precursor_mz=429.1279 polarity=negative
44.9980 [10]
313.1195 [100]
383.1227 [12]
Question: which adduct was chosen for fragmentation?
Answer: [M+HCOO]-
Question: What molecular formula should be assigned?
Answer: C18H19F3N2O4
Question: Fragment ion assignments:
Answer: 383.1227 C18H18F3N2O4-, 313.1195 C17H17N2O4-
Question: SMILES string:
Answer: O=C(NCC(O)(c1ccccc1)C(F)(F)F)c1coc(C2CCOCC2)n1
Question: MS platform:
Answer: Orbitrap ID-X
Question: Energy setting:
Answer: 20% (normalized)
